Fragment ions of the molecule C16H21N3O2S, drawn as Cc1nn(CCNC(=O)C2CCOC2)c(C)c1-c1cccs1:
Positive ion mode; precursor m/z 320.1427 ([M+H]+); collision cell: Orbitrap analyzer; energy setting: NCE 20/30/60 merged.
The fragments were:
strong (>30%): 142.0858 [C7H12NO2+] 320.1430 [C16H22N3O2S+]
medium (5-30%): 68.0491 [C4H6N+] 98.0596 [C5H8NO+] 112.0753 [C6H10NO+] 179.0633 [C9H11N2S+]
weak (<5%): 45.0333 [C2H5O+] 69.0331 [C4H5O+] 205.0791 [C11H13N2S+]
